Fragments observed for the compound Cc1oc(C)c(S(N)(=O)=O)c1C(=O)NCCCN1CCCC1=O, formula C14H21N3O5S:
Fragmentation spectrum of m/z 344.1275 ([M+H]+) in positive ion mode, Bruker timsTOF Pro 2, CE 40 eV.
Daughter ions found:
strong (>30%): 98.0604 126.0918 202.0174
medium (5-30%): 110.0603 137.0244 138.0313 139.0393 204.0156
weak (<5%): 70.0649 123.0448 125.1080 165.9959 184.0067
